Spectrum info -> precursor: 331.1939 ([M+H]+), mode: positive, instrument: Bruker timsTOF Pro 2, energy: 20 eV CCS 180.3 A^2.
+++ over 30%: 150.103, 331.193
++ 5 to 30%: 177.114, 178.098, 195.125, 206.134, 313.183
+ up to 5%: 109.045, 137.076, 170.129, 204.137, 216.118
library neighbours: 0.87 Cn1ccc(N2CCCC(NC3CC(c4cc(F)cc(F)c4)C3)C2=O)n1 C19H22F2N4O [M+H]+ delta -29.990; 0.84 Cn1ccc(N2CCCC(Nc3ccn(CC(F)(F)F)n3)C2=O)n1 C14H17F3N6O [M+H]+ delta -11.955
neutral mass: 330.1856
formula: C18H23FN4O
precursor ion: C18H24FN4O+
fragments: 313.183 C18H22FN4+, 206.134 C13H17FN+, 204.137 C13H18NO+, 195.125 C9H15N4O+, 178.098 C9H12N3O+, 177.114 C9H13N4+, 150.103 C8H12N3+
neutral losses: H2O (water) to 313.183
groups: lactam; secondary amine; benzene ring; pyrazole; aryl fluoride
smiles: CC(Cc1ccccc1F)NC1CCCN(c2ccn(C)n2)C1=O
